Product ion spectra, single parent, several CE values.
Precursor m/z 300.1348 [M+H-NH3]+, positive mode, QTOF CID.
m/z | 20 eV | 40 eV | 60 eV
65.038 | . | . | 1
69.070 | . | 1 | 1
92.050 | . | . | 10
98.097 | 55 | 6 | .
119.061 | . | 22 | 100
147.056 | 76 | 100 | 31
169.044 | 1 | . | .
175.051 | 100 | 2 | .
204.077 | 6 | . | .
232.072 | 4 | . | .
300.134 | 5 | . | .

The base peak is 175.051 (C9H7N2O2+) when the collision energy is low and 119.061 (C7H7N2+) when it is high.
Main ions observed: 175.051 C9H7N2O2+, 147.056 C8H7N2O+, 119.061 C7H7N2+, 98.097 C6H12N+, 92.050 C6H6N+. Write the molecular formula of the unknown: C16H20N4O3. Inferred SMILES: NC(=O)CN(C(=O)Cn1c(=O)[nH]c2ccccc21)C1CCCC1.
